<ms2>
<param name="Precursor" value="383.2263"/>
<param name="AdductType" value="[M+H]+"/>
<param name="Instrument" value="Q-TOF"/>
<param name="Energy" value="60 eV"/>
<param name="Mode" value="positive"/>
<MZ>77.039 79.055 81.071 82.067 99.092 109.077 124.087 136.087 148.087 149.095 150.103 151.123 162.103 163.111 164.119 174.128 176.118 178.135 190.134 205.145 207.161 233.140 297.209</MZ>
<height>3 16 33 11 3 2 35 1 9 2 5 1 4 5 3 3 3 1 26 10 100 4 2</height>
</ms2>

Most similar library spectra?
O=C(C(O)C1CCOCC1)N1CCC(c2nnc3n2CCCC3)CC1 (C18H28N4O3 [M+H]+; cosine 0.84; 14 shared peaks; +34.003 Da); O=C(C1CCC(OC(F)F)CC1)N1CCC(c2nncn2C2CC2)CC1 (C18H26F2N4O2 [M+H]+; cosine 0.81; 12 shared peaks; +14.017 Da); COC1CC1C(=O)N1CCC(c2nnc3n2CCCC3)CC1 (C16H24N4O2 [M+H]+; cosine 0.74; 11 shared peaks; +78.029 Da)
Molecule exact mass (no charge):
382.2180
Possible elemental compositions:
C19H28F2N4O2 (+2.6 ppm), C24H31ClN2 (+3.8 ppm), C18H32F2O6 (+6.1 ppm), C15H24F2N10 (+9.6 ppm), C17H36ClN2O3P (+10.0 ppm); 53 CHNOPSFCl formulas within 10 ppm
Which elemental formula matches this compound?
C19H28F2N4O2
Suggested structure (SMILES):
O=C(C1CCC(OC(F)F)CC1)N1CCC(c2nnc3n2CCCC3)CC1
